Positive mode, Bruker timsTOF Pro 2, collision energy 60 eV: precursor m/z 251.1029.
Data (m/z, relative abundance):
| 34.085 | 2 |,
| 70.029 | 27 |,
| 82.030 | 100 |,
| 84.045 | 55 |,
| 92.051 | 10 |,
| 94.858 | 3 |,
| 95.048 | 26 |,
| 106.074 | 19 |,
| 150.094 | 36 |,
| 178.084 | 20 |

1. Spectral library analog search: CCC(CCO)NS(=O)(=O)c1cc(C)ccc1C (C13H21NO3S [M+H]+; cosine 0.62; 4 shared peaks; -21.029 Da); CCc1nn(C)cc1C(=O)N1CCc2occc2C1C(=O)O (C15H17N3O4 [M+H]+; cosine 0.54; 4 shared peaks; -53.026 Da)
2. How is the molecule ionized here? [M+H]+
3. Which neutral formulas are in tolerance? C12H14N2O4 (+1.1 ppm), C15H13F3 (-5.2 ppm), C12H17ClF2O (+8.1 ppm), C11H17F2O2P (+8.8 ppm), C10H11FN6O (-8.9 ppm); 16 CHNOPSFCl formulas within 10 ppm
4. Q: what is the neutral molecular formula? C12H14N2O4
5. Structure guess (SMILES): O=C1CCC(N2C(=O)C3CCCC3C2=O)C(=O)N1
